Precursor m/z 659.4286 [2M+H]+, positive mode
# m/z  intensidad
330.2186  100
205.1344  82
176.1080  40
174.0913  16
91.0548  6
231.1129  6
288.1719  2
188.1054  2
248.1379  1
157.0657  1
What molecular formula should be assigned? C19H27N3O2. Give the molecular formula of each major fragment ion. 330.2186 C19H28N3O2+, 205.1344 C12H17N2O+, 176.1080 C11H14NO+, 174.0913 C11H12NO+, 91.0548 C7H7+. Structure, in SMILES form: C=CCC(CC)NC(=O)NCC1CC(=O)N(C)C1c1ccccc1. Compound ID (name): 3-(hex-5-en-3-yl)-1-{[(2R,3S)-1-methyl-5-oxo-2-phenylpyrrolidin-3-yl]methyl}urea. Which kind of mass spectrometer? Bruker timsTOF Pro 2. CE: stepped 20/40/60 eV. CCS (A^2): 265.6.
